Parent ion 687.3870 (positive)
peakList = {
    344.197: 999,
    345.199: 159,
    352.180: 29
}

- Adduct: [2M+H]+
- Formula: C19H25N3O3
- Label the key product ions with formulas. 344.197 C19H26N3O3+
- Ring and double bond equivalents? 9
- Instrument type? Bruker timsTOF Pro 2
- CE: 20 eV
- CCS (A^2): 268.4
